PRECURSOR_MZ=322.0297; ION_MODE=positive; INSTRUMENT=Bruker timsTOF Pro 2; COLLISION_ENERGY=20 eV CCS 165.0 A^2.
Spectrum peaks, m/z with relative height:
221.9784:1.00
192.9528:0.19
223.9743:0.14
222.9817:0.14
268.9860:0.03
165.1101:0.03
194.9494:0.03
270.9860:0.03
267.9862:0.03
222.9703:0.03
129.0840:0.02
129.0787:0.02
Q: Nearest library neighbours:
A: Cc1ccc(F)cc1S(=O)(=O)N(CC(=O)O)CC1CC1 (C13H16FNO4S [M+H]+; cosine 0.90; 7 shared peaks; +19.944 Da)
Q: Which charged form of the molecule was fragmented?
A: [M+H]+
Q: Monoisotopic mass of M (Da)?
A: 321.0238
Q: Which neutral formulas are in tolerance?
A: C16H7F4NS (-3.5 ppm), C12H13ClFNO4S (-4.2 ppm), C10H8N7O2PS (+8.2 ppm); 82 CHNOPSFCl formulas within 10 ppm
Q: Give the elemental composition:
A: C12H13ClFNO4S
Q: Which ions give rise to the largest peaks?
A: 221.9784 C7H6ClFNO2S+; 192.9528 C6H3ClFO2S+
Q: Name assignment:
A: 2-[N-(cyclopropylmethyl)-3-chloro-2-fluorobenzenesulfonamido]acetic acid
Q: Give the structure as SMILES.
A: O=C(O)CN(CC1CC1)S(=O)(=O)c1cccc(Cl)c1F
